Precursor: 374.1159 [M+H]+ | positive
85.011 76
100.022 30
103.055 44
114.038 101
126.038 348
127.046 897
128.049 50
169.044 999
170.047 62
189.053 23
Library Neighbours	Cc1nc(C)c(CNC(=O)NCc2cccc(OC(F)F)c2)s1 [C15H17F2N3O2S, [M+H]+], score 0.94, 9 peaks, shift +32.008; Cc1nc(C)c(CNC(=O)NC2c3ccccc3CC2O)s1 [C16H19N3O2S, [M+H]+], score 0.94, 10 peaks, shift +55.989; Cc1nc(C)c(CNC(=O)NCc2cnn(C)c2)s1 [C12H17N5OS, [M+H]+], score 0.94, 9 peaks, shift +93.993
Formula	C16H18F3N3O2S
Precursor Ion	C16H19F3N3O2S+
Fragments	126.038 C6H8NS+, 114.038 C5H8NS+
Smiles	Cc1nc(C)c(CNC(=O)NC(C)c2ccc(OC(F)(F)F)cc2)s1
Name	3-[(2,4-dimethyl-1,3-thiazol-5-yl)methyl]-1-[(1S)-1-[4-(trifluoromethoxy)phenyl]ethyl]urea
Instrument	Bruker timsTOF Pro 2
Collision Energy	60 eV
